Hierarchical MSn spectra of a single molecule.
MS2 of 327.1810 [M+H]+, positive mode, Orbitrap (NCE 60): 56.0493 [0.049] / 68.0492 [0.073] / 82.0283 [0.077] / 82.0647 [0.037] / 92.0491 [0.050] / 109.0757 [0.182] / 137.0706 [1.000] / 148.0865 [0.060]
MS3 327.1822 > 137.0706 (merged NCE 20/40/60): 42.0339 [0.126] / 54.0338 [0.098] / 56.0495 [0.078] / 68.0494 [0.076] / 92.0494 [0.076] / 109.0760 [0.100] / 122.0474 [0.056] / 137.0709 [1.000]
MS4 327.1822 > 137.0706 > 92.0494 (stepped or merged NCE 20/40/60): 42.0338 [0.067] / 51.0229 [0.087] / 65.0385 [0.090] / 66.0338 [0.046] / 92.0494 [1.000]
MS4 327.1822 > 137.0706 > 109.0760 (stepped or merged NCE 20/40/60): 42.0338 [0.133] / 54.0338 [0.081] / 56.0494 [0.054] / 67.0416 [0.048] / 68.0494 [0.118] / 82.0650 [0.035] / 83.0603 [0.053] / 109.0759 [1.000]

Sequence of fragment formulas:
C18H23N4O2+ -(C11H14N2O)-> C7H9N2O+ -(CH3NO)-> C6H6N+
C18H23N4O2+ -(C11H14N2O)-> C7H9N2O+ -(CO)-> C6H9N2+
{"formula": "C18H22N4O2", "smiles": "CCc1nn(C)cc1C(=O)NC1CCC(=O)NC1c1ccccc1"}
